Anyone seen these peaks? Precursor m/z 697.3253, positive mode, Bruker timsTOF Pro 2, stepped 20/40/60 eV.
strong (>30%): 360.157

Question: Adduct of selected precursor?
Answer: [2M+Na]+
Question: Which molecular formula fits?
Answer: C21H23NO3
Question: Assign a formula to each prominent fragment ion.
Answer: 360.157 C21H23NNaO3+
